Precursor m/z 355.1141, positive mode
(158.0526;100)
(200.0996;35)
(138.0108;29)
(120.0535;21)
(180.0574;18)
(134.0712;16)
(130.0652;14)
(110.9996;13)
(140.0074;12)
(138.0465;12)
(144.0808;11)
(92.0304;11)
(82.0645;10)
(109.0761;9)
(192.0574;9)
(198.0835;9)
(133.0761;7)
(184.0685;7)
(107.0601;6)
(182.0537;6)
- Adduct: [M+H]+
- Mass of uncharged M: 354.1059
- Formula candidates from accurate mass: C15H22Cl2F2N2O (-2.5 ppm), C16H17ClF2N4O (+2.6 ppm), C15H17F2N4O2P (+3.1 ppm); 105 CHNOPSFCl formulas within 10 ppm
- What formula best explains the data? C16H17ClF2N4O
- Which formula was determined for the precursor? C16H18ClF2N4O+
- Identify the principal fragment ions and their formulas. 200.0996 C9H12F2N3+; 158.0526 C6H6F2N3+; 138.0108 C7H5ClN+
- SMILES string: O=C1C(Nc2cnn(CC(F)F)c2)CCCN1c1ccccc1Cl
- MS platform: Bruker timsTOF Pro 2
- Which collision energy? 60 eV
- Collision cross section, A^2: 179.2
